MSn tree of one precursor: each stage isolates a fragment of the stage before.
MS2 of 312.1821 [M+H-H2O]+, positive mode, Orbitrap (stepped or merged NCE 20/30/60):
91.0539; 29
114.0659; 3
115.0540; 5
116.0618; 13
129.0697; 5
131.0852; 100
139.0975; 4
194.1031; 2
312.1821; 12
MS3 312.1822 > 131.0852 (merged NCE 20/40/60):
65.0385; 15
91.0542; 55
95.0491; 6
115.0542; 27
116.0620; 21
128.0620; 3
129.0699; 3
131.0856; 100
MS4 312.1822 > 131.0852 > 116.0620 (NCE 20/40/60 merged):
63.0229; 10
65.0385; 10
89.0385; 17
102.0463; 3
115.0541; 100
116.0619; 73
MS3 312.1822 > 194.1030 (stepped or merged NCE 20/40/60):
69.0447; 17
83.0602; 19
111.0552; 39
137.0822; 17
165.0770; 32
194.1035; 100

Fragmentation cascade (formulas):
C17H22N5O+ -(C7H11N5O)-> C10H11+ -(CH3)-> C9H8+
C17H22N5O+ -(C9H10)-> C8H12N5O+
{"formula": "C17H23N5O2", "smiles": "Cc1nc2n(n1)CCN(C(=O)NCc1ccc(C(C)(C)O)cc1)C2"}
